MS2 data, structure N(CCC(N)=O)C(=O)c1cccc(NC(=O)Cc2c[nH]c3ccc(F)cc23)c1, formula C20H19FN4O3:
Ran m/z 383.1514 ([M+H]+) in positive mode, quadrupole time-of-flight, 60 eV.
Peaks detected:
**STRONG, above 30% of base peak** 118.030	146.024	148.057 [C9H7FN+]	212.087
**MEDIUM, 5-30%** 90.034 [C6H4N+]	211.079	219.091 [C15H11N2+]	222.072
